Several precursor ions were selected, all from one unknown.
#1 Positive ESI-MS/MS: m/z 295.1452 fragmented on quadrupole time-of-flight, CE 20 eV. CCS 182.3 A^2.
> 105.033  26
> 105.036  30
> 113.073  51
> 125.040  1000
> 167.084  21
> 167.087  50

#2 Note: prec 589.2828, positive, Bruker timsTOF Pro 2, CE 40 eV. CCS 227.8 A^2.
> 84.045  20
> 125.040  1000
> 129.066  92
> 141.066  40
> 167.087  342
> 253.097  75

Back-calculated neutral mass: 294.1379 from 295.1452 as [M+H]+; 294.1378 from 589.2828 as [2M+H]+.
1. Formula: C15H19FN2O3
2. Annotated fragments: from the [2M+H]+ precursor, 167.087 C10H12FO+; 141.066 C6H9N2O2+; 129.066 C5H9N2O2+; 125.040 C7H6FO+
3. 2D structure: CC(C)Oc1ccc(CNC(=O)C2CCC(=O)N2)cc1F
4. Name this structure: N-{[3-fluoro-4-(propan-2-yloxy)phenyl]methyl}-5-oxopyrrolidine-2-carboxamide
